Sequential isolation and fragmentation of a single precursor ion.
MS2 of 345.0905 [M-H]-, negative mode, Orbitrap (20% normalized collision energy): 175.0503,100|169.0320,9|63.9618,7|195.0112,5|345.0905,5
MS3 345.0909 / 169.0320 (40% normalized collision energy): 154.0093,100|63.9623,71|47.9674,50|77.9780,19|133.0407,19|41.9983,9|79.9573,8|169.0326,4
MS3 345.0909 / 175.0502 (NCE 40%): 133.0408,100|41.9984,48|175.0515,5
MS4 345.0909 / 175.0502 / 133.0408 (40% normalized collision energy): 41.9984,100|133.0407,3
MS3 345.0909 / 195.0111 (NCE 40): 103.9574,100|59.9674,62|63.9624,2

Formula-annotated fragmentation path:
C17H17N2O4S-, minus C9H8N2O2 gives C8H9O2S-
C17H17N2O4S-, minus C8H10O2S gives C9H7N2O2-, minus C2H2O gives C7H5N2O-
C17H17N2O4S-, minus C8H10N2O gives C9H7O3S-
{"formula": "C17H18N2O4S", "smiles": "CC(=O)Nc1cccc(NC(=O)CS(=O)(=O)Cc2ccccc2)c1"}
